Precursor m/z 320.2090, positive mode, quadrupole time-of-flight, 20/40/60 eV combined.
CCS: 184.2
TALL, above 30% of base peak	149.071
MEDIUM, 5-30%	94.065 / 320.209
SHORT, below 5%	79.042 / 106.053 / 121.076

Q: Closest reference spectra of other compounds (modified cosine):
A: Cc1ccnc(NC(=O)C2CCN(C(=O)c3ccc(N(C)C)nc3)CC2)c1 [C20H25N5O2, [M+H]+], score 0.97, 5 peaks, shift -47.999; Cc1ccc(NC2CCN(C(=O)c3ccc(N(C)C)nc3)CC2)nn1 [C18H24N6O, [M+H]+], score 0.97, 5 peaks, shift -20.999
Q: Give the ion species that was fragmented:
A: [M+H]+
Q: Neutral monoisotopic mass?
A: 319.2008
Q: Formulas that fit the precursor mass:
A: C16H25N5O2 (+2.8 ppm), C15H30ClN3O2 (-2.9 ppm), C15H29NO6 (+7.0 ppm), C21H25N3 (-9.8 ppm); 12 CHNOPSFCl formulas within 10 ppm
Q: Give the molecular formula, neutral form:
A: C16H25N5O2
Q: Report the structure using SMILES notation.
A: C1(NC(=O)c2ccc(N(C)C)nc2)CCN(CC(=O)NC)CC1
